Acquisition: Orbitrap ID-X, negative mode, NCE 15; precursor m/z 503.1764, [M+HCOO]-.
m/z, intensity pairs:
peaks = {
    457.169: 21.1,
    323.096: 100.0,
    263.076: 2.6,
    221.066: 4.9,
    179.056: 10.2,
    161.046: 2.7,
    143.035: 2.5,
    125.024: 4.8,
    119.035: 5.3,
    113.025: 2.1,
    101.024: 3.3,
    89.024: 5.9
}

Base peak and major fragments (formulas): 221.066 C8H13O7-, 179.056 C6H11O6-, 125.024 C6H5O3-, 119.035 C4H7O4-, 101.024 C4H5O3-, 89.024 C3H5O3-
Precursor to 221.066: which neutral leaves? C14H18O6
Give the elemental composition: C21H30O11
What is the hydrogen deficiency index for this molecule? 7
Superclass/class: Organic oxygen compounds > Organooxygen compounds > Carbohydrates and carbohydrate conjugates
Groups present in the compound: alcohol; glycoside; benzene ring
Connectivity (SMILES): C=CCc1ccc(OC2OC(COC3OC(CO)C(O)C(O)C3O)C(O)C(O)C2O)cc1
Putative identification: 2-(hydroxymethyl)-6-[[3,4,5-trihydroxy-6-(4-prop-2-enylphenoxy)oxan-2-yl]methoxy]oxane-3,4,5-triol
